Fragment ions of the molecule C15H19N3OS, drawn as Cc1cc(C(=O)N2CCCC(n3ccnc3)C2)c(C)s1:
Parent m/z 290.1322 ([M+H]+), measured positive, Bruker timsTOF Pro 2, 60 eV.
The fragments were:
- 30-100%: 111.0268 139.0219
- 5-30%: 67.0543 [C5H7+] 70.9951 77.0387 78.0467
- 0-5%: 65.0391 [C5H5+] 85.0108 113.0231 141.0180
